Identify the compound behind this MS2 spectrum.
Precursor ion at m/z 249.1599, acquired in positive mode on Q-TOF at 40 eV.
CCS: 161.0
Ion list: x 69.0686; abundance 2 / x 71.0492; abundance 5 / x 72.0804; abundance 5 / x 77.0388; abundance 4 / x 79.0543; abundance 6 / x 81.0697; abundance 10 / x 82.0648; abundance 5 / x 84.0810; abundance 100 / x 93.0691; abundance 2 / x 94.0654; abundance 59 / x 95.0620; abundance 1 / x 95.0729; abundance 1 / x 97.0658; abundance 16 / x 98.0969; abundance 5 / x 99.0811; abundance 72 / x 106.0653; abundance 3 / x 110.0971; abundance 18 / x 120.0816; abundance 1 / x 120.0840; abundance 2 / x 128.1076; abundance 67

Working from [M+H]+: M = 249.1599 - 1.0073 = 248.1526 Da.
Formula: C14H20N2O2, +0.6 ppm, RDBE 6 (one of 7 candidates at 10 ppm).
Assigned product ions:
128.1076 C7H14NO+, loss of C7H7NO
110.0971 C7H12N+, loss of C7H9NO2
99.0811 C6H11O+, loss of C8H10N2O
97.0658 C6H9O+, loss of C8H12N2O
94.0654 C6H8N+, loss of C8H13NO2
84.0810 C5H10N+, loss of C9H11NO2
82.0648 C5H8N+, loss of C9H13NO2
81.0697 C6H9+, loss of C8H12N2O2
79.0543 C6H7+, loss of C8H14N2O2
Identified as CC(NCC(=O)Nc1ccccc1)C1CCCO1 (molecular formula C14H20N2O2).
Remember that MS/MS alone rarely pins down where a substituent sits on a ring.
